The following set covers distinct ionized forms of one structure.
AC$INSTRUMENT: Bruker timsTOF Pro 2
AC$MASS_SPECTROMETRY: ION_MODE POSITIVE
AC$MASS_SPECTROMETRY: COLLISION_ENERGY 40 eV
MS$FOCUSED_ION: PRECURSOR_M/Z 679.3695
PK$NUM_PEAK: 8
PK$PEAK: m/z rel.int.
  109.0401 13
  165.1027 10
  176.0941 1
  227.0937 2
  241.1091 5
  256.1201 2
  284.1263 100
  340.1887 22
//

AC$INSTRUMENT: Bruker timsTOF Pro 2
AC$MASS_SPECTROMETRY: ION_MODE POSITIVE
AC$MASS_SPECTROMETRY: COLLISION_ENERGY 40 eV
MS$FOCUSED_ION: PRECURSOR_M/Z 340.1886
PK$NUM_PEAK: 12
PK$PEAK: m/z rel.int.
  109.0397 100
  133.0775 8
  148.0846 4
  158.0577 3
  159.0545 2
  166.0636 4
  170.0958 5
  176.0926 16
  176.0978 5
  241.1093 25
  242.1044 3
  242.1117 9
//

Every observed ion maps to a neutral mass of 339.1811 from 679.3695 as [2M+H]+; 339.1813 from 340.1886 as [M+H]+.
Q: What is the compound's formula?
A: C17H21N7O
Q: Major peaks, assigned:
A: from the [M+H]+ precursor, 176.0926 C8H10N5+; 133.0775 C8H9N2+; 109.0397 C5H5N2O+
Q: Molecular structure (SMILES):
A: Cc1cc(C(=O)Nc2cccc(-c3nnnn3C)c2)nn1C(C)(C)C
